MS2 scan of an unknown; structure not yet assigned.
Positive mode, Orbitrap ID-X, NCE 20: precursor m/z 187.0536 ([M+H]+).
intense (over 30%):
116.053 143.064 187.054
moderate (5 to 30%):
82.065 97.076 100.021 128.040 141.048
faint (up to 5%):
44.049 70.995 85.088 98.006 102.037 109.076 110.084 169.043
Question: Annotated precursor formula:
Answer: C7H11N2O2S+
Question: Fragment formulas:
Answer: 143.064 C6H11N2S+; 141.048 C6H9N2S+; 100.021 C4H6NS+
Question: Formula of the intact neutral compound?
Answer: C7H10N2O2S
Question: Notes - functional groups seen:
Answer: carboxylic acid; tertiary amine; thiazole
Question: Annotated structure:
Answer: CN(C)C(C(=O)O)c1cscn1
